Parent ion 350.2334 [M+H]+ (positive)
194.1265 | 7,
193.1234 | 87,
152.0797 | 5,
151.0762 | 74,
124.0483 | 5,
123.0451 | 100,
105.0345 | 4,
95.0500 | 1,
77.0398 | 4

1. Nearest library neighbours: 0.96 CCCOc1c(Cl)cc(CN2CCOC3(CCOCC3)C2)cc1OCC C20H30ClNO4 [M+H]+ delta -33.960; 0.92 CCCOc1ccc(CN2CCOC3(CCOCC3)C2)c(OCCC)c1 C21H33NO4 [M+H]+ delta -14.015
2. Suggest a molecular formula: C20H31NO4
3. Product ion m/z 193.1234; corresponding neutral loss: C8H15NO2
4. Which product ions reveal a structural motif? 77.0398 = phenyl
5. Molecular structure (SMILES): c1(OCC)cc(CN2CCOC3(CCOCC3)C2)ccc1OCCC
6. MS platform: Bruker timsTOF Pro 2
7. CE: 20/40/60 eV combined
8. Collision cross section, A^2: 193.6
